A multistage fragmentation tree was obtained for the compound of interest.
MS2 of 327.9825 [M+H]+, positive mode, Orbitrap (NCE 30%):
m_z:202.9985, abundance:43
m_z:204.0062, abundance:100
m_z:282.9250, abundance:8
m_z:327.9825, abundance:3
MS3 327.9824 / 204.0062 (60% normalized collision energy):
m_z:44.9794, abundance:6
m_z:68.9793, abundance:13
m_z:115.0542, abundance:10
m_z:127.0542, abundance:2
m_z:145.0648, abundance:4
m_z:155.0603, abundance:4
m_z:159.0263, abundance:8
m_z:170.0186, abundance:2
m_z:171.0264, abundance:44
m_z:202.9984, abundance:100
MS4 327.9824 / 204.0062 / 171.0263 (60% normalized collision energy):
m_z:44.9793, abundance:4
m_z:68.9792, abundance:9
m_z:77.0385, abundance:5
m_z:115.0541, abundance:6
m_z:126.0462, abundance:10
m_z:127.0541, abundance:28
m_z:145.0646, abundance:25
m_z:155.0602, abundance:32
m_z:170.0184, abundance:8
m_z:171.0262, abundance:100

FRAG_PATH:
C13H15BrNS2+, minus C2H7BrN gives C11H8S2+, minus HS gives C11H7S+
Deduce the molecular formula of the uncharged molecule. C13H14BrNS2
Molecular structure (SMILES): CN(C)Cc1ccccc1Sc1ccc(Br)s1
